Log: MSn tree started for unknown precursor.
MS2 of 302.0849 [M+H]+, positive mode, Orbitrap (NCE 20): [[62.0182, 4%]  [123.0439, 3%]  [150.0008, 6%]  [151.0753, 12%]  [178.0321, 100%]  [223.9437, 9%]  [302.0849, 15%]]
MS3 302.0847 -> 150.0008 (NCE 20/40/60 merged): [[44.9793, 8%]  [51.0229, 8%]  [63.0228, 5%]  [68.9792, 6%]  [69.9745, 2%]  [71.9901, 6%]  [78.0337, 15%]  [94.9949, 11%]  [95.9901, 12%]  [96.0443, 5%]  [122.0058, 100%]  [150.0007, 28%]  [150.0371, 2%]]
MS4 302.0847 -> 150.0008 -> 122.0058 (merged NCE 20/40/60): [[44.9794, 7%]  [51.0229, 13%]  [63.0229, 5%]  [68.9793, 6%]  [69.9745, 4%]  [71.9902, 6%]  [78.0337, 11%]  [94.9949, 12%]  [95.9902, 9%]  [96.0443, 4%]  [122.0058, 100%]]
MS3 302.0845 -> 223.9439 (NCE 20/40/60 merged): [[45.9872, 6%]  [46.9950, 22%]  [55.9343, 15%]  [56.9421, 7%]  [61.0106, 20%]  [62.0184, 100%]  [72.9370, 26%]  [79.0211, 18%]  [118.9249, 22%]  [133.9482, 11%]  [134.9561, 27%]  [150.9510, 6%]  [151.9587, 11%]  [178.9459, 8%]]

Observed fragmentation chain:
C16H16NO3S+ -(C9H12O2)-> C7H4NOS+ -(CO)-> C6H4NS+
{"formula": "C16H15NO3S", "smiles": "COc1ccccc1OCCSc1nc2ccccc2o1"}
